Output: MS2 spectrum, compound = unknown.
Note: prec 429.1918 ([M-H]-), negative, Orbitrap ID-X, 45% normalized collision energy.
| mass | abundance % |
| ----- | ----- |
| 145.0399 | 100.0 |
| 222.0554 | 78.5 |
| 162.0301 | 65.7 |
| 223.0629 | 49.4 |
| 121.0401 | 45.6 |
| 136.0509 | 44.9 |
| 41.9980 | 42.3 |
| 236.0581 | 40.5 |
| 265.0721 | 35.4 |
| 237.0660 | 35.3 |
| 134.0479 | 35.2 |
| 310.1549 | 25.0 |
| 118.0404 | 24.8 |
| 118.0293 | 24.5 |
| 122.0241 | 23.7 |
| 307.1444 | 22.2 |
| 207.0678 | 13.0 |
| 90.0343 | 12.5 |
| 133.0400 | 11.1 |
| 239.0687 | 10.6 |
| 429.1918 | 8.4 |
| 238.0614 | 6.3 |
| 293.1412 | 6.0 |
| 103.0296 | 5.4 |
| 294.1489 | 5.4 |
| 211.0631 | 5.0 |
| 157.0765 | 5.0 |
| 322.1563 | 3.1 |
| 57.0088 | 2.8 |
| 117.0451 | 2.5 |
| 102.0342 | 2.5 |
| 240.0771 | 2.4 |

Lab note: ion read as [M-H]-, so M = 429.1918 + 1.0073 = 430.1991 Da.
Mass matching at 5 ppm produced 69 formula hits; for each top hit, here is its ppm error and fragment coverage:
C18H23FN10O2 +0.3 ppm, 95%
C19H27N8O2P -0.9 ppm, 100%
C20H27ClN8O -1.3 ppm, 88%
C25H26N4O3 -3.3 ppm, 97%
Coverage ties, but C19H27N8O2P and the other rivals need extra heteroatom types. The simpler C25H26N4O3 is right (-3.3 ppm; RDBE 15).
Working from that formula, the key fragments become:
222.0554 C14H8NO2-, loss of C11H17N3O
162.0301 C7H4N3O2-, loss of C18H21NO
145.0399 C8H5N2O-, loss of C17H20N2O2
136.0509 C6H6N3O-, loss of C19H19NO2
121.0401 C6H5N2O-, loss of C19H20N2O2
Assign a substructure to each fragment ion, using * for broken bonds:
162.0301 *C(=O)N(*)NC(=O)c1ccncc1
145.0399 *C1Nc2ccccc2C(=O)N1*
136.0509 *N(*)NC(=O)c1ccncc1
121.0401 *NC(=O)c1ccncc1
Identified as N-(4-oxo-2-[4-(pentyloxy)phenyl]-1,4-dihydro-3(2H)-quinazolinyl)isonicotinamide (C25H26N4O3); SMILES: CCCCCOc1ccc(C2Nc3ccccc3C(=O)N2NC(=O)c2ccncc2)cc1
